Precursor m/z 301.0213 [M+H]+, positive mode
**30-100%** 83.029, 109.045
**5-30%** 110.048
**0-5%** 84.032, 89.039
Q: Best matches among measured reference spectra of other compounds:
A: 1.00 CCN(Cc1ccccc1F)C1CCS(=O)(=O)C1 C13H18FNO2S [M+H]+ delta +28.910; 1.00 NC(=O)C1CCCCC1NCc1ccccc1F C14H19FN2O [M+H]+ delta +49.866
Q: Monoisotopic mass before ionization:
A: 300.0136
Q: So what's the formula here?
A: C12H10ClFN2O2S
Q: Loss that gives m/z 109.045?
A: C5H5ClN2O2S
Q: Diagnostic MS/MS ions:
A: 109.045 = fluorobenzyl
Q: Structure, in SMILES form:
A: O=S(=O)(Cc1cccc(F)c1)Nc1cc(Cl)ccn1
Q: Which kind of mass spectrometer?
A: Bruker timsTOF Pro 2
Q: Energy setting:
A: 60 eV
Q: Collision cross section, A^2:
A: 156.4
